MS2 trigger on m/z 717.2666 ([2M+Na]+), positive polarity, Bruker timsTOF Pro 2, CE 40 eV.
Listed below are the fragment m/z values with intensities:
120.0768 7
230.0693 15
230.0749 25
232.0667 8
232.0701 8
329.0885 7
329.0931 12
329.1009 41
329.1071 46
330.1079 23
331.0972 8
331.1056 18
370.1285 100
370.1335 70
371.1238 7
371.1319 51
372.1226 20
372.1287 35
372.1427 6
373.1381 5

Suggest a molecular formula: C18H22ClN3O2
Precursor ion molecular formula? C36H44Cl2N6NaO4+
Which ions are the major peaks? 370.1285 C18H22ClN3NaO2+
2D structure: Cc1noc(C)c1NC(=O)N1CCCCCC1c1ccc(Cl)cc1
